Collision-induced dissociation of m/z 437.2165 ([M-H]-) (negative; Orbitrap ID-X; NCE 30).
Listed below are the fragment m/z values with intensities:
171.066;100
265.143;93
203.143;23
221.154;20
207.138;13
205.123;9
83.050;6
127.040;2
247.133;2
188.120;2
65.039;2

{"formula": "C23H34O8", "smiles": "O=C(C=CC=CC(O)C(C)O)OC1C=C(C(=O)O)C(O)(CO)C2(C)CCCC(C)(C)C12"}
